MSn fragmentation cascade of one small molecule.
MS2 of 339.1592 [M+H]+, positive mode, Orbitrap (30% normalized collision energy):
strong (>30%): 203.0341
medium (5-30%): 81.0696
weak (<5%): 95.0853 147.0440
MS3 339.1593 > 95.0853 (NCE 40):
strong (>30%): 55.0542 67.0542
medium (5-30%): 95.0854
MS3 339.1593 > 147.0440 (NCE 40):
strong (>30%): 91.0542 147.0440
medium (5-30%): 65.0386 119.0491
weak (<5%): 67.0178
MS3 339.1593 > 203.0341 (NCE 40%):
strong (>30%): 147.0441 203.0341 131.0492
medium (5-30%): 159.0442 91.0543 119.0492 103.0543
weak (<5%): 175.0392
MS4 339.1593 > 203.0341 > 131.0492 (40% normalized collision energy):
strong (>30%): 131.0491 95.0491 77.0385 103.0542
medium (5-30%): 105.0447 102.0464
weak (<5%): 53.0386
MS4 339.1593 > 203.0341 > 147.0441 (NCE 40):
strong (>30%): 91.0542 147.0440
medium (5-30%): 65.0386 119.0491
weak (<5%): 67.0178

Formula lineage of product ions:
C21H23O4+ -(C10H16)-> C11H7O4+ -(C2O2)-> C9H7O2+
1. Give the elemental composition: C21H22O4
2. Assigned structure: CC(C)=CCCC(C)=CCOc1c2ccoc2cc2oc(=O)ccc12
3. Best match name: Bergamottin
